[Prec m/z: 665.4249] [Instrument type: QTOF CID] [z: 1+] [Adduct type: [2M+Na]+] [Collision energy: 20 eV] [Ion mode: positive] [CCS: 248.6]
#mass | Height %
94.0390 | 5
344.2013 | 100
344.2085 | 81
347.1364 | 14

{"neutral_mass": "321.2165", "formula": "C16H27N5O2", "precursor_ion": "C32H54N10NaO4+", "fragments": "94.0390 C4H4N3+", "smiles": "CCC(CC)n1nccc1C(=O)N1CCN(C(=O)N(C)C)CC1"}
